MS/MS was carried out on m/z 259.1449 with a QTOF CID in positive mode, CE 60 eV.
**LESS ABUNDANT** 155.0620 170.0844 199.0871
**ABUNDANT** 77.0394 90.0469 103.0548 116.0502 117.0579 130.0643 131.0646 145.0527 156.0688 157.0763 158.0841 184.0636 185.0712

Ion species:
[M+H]+
Formula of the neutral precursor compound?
C15H18N2O2
Which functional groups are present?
methoxy; benzene ring; pyridine; morpholine
Which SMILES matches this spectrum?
c1(N2CCOC(C)C2)nccc2c(OC)cccc12
